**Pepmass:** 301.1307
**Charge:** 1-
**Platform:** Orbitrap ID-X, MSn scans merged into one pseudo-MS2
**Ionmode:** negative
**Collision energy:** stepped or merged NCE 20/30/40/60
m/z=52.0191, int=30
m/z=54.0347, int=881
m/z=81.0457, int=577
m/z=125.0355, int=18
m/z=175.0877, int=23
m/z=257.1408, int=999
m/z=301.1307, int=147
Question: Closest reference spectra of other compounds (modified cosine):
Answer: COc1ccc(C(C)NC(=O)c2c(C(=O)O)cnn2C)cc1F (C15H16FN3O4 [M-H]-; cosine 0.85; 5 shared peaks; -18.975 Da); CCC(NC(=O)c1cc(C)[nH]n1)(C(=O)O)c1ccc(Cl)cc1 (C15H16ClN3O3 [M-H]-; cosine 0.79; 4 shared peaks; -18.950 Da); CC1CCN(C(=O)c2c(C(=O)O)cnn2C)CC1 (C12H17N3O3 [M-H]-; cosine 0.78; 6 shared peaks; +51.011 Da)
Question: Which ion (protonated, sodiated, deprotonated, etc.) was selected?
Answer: [M-H]-
Question: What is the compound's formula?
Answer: C15H18N4O3
Question: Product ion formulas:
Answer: 257.1408 C14H17N4O-, 81.0457 C4H5N2-
Question: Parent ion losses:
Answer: CO2 (carbon dioxide) to 257.1408
Question: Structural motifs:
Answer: carboxylic acid, amide, aniline nitrogen, benzene ring, pyrazole
Question: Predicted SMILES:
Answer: Cc1c(NC(=O)c2c(C(=O)O)cnn2C)cccc1N(C)C
